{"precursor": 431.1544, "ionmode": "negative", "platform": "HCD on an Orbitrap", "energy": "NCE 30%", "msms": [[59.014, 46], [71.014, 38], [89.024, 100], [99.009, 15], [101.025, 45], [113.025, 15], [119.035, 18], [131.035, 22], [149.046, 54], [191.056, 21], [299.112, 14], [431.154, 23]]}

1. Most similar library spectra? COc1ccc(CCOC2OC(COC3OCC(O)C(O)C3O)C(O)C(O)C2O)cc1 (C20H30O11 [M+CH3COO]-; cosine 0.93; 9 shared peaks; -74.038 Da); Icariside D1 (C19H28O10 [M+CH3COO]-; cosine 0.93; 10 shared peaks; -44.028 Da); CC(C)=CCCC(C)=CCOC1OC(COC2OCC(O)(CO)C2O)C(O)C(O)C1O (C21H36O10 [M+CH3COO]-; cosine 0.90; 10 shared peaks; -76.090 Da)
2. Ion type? [M-H]-
3. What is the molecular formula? C19H28O11
4. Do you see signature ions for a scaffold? 113.025 = hexuronic-acid or hexose ring fragment; 59.014 = acetate or sugar cross-ring ion
5. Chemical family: Organooxygen compounds / Carbohydrates and carbohydrate conjugates
6. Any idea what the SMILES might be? OCC1(O)COC(OCC2OC(OCCc3ccc(O)cc3)C(O)C(O)C2O)C1O
7. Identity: Osmanthuside H
